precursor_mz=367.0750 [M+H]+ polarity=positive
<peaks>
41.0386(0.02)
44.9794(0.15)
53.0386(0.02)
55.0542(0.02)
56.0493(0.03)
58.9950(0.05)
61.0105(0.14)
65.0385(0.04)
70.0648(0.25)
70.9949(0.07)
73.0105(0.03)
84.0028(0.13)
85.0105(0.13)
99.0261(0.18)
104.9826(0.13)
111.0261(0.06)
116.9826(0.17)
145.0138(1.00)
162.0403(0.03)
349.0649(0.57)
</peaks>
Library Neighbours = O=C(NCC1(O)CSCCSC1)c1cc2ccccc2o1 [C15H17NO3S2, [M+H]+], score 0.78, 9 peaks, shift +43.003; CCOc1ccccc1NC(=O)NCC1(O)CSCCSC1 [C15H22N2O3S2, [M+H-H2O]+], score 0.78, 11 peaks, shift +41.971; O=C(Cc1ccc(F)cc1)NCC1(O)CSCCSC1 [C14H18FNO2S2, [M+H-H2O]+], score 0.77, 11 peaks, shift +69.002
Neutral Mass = 366.0684
Candidate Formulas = C10H16FN6O4PS (+0.5 ppm), C14H17F2O7P (-0.7 ppm), C14H17F3N2O2S2 (-1.7 ppm), C16H15FN2O5S (-2.3 ppm), C13H15N6O3PS (+3.6 ppm); 80 CHNOPSFCl formulas within 5 ppm
Formula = C14H17F3N2O2S2
Precursor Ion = C14H18F3N2O2S2+
Fragments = 349.0649 C14H16F3N2OS2+; 145.0138 C6H9S2+; 116.9826 C4H5S2+; 104.9826 C3H5S2+; 99.0261 C5H7S+; 70.0648 C4H8N+; 61.0105 C2H5S+; 44.9794 CHS+
Neutral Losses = H2O (water) to 349.0649
Smiles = O=C(NCC1(O)CSCCSC1)Nc1ccc(C(F)(F)F)cc1
Instrument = Orbitrap ID-X, MSn scans merged into one pseudo-MS2
Collision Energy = stepped or merged NCE 15/20/40/60
